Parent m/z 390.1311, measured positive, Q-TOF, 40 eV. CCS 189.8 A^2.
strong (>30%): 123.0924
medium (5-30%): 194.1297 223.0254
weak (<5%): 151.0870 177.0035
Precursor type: [M+H]+. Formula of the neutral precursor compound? C16H19ClF3N5O. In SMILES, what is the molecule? Cc1nn(C)c(C)c1CC(=O)NCCNc1ncc(C(F)(F)F)cc1Cl.
